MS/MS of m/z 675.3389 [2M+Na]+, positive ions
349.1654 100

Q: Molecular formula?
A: C18H22N4O2
Q: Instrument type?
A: Bruker timsTOF Pro 2
Q: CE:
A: stepped 20/40/60 eV
Q: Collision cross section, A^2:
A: 272.2
